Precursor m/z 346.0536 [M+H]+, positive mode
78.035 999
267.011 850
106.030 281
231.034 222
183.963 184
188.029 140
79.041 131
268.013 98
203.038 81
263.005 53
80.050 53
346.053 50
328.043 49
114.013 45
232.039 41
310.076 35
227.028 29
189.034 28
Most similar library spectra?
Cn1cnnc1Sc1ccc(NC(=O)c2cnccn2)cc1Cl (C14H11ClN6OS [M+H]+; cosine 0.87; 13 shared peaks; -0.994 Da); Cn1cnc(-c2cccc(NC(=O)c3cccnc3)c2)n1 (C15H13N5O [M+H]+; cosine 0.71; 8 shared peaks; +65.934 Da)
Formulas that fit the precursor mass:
C11H20ClNO5S2 (-2.4 ppm), C15H12ClN5OS (+3.5 ppm), C11H16N5O2PS2 (-5.7 ppm); 107 CHNOPSFCl formulas within 10 ppm
Assigned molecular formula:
C15H12ClN5OS
Fragment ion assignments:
267.011 C10H8ClN4OS+; 231.034 C10H7N4OS+; 183.963 C7H3ClNOS+; 106.030 C6H4NO+; 78.035 C5H4N+
What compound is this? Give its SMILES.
Cn1cnnc1Sc1ccc(NC(=O)c2ccccn2)cc1Cl
Instrument:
Bruker timsTOF Pro 2
Collision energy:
40 eV
Collision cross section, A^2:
181.7
